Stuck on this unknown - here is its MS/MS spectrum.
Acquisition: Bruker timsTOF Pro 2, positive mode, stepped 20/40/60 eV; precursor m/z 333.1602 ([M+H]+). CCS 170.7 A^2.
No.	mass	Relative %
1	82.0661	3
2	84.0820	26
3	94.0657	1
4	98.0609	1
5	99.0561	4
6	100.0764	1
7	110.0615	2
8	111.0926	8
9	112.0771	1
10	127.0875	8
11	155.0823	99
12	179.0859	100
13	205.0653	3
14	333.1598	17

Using [M+H]+, the arithmetic 333.1602 - 1.0073 gives 332.1529 Da for M.
formula_candidates=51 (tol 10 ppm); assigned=C13H24N4O4S; error=+3.3 ppm; rdbe=4
Key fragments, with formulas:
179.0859 C6H15N2O2S+, loss of C7H10N2O2
155.0823 C7H11N2O2+, loss of C6H14N2O2S
127.0875 C6H11N2O+, loss of C7H14N2O3S
111.0926 C6H11N2+, loss of C7H14N2O4S
99.0561 C4H7N2O+, loss of C9H18N2O3S
84.0820 C5H10N+, loss of C8H15N3O4S; tetrahydropyridinium (piperidine type)
Fragments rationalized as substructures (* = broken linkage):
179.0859 *N1CCC(NS(C)(=O)=O)CC1
155.0823 *C(=O)NC1CCCCNC1=O
127.0875 *NC1CCCCNC1=O
84.0820 *C1CCN(*)CC1
Conclusion: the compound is CS(=O)(=O)NC1CCN(C(=O)NC2CCCCNC2=O)CC1, formula C13H24N4O4S.
